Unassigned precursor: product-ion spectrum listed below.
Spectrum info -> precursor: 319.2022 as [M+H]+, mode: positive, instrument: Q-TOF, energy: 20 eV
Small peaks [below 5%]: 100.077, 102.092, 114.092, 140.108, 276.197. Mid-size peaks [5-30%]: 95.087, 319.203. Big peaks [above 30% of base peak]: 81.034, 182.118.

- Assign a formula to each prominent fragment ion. 182.118 C10H16NO2+; 114.092 C6H12NO+; 95.087 C7H11+; 81.034 C5H5O+
- Give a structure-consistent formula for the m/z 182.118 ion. C10H16NO2+
- Formula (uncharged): C18H26N2O3
- functional_groups: urea, furan
- So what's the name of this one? 3-(dicyclopropylmethyl)-1-[(furan-2-yl)methyl]-1-[(oxolan-2-yl)methyl]urea
- Proposed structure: C1CC1C(NC(=O)N(Cc1ccco1)CC1CCCO1)C1CC1
